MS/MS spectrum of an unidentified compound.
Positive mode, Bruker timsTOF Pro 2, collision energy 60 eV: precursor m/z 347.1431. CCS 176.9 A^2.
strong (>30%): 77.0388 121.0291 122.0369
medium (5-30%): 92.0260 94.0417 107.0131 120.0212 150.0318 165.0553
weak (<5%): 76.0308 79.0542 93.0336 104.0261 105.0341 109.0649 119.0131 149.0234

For [M+H]+ the neutral molecule weighs 347.1431 - 1.0073 = 346.1358.
79 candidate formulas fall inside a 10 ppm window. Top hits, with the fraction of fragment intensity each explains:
C11H22N8OS2 +0.1 ppm, 100%
C18H22N2O3S +2.1 ppm, 100%
C10H18N8O6 +2.6 ppm, 100%
C16H27O4PS -2.7 ppm, 100%
C16H24FO5P +3.7 ppm, 100%
Same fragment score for C18H22N2O3S and C10H18N8O6; reported formula C18H22N2O3S (error +2.1 ppm, RDBE 9).
So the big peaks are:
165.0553 C9H9O3+, loss of C9H14N2S
122.0369 C7H6O2+, loss of C11H17N2OS
121.0291 C7H5O2+, loss of C11H18N2OS
92.0260 C6H4O+, loss of C12H19N2O2S
77.0388 C6H5+, loss of C12H18N2O3S; phenyl
Fragment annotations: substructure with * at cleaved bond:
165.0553 *C(=O)c1cccc(OC)c1OC
Everything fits COc1cccc(C(=O)N2CCC(c3nc(C)cs3)CC2)c1OC, a C18H22N2O3S molecule.
